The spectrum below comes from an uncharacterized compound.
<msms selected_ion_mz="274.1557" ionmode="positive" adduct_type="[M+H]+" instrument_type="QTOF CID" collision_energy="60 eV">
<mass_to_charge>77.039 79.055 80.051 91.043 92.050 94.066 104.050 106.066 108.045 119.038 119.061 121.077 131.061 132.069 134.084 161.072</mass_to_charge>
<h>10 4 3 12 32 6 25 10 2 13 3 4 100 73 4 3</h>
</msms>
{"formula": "C15H19N3O2", "smiles": "Cc1ncc2ccc(C(=O)N(C)CC(O)C3CC3)cn12"}
